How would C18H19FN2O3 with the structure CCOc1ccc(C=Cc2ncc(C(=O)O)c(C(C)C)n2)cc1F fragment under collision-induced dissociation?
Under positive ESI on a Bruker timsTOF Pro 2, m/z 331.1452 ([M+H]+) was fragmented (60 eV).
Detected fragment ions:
MEDIUM: [287.0829 [C15H12FN2O3+]	77.0390 [C6H5+]	96.0811	164.0509	67.0544	241.0773 [C14H10FN2O+]	136.0557	259.0878 [C14H12FN2O2+]	116.0497	213.0821 [C13H10FN2+]	228.0693 [C13H9FN2O+]	122.0603	215.0977 [C13H12FN2+]	125.0400 [C7H6FO+]	195.0913	109.0450 [C7H6F+]]
LARGE: [80.0498	81.0573	94.0654	243.0931 [C14H12FN2O+]]
